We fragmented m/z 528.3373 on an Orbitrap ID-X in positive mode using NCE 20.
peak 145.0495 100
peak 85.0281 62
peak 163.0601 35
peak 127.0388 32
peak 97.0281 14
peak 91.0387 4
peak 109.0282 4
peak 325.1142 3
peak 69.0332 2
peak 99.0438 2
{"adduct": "[M+NH4]+", "neutral_mass": "510.3040", "candidate_formulas": "C24H46O11 (-1.1 ppm), C19H43N8O6P (-1.7 ppm), C28H47ClN2O2S (-2.4 ppm), C26H46ClF3N2S (+2.4 ppm), C23H45Cl2FN6O (+3.7 ppm); 66 CHNOPSFCl formulas within 5 ppm", "formula": "C24H46O11", "class": "Fatty acyl glycosides", "smiles": "CCCCCCCCCCCCOC1OC(CO)C(OC2OC(CO)C(O)C(O)C2O)C(O)C1O"}
